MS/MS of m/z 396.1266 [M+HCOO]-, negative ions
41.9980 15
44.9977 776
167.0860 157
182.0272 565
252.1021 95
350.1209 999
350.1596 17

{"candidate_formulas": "C18H19F2NO4 (+0.5 ppm), C11H19F2N7O2S (-1.4 ppm), C21H21NO2S (-2.6 ppm); 33 CHNOPSFCl formulas within 5 ppm", "formula": "C21H21NO2S", "fragments": "350.1209 C21H20NO2S-, 182.0272 C8H8NO2S-, 167.0860 C13H11-", "neutral_losses": "CH2O2 (formic acid from the adduct) to 350.1209", "smiles": "Cc1ccsc1C(O)CNC(=O)C(c1ccccc1)c1ccccc1", "instrument": "Orbitrap ID-X", "collision_energy": "NCE 15"}
